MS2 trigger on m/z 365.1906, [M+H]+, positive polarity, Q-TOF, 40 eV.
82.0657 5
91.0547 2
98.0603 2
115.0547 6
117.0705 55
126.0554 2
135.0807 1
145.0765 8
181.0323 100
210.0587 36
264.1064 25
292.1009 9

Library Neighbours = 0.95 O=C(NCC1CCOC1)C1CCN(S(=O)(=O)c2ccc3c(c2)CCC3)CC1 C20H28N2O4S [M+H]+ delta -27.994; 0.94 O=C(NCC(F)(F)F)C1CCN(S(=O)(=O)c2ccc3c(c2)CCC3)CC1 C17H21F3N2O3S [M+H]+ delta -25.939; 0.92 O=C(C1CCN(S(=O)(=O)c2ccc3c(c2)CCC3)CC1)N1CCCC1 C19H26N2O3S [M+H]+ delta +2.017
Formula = C19H28N2O3S
Fragments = 292.1009 C15H18NO3S+; 264.1064 C14H18NO2S+; 210.0587 C10H12NO2S+; 181.0323 C9H9O2S+; 117.0705 C9H9+
Rdbe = 7
Smiles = CC(C)(C)NC(=O)C1CCN(S(=O)(=O)c2ccc3c(c2)CCC3)CC1
